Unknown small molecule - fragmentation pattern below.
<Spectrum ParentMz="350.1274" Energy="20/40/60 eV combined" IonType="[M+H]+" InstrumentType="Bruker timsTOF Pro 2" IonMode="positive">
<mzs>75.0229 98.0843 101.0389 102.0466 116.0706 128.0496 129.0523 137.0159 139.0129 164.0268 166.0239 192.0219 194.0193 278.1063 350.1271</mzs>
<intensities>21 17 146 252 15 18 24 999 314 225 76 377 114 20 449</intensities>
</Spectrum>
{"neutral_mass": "349.1193", "precursor_ion": "C17H21ClN3O3+", "fragments": "192.0219 C10H7ClNO+, 164.0268 C9H7ClN+", "formula": "C17H20ClN3O3", "rdbe": "9", "groups": "amide, methoxy, tertiary amine, benzene ring, piperazine, aryl chloride", "smiles": "COCC(=O)N1CCN(Cc2coc(-c3cccc(Cl)c3)n2)CC1", "name": "1-(4-{[2-(3-chlorophenyl)-1,3-oxazol-4-yl]methyl}piperazin-1-yl)-2-methoxyethan-1-one"}
